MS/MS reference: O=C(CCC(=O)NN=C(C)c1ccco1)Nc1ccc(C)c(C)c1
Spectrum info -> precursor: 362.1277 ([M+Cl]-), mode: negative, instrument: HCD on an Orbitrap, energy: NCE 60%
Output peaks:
95.0615: 31, 120.0819: 17, 123.0566: 14, 174.0926: 100, 202.0880: 34
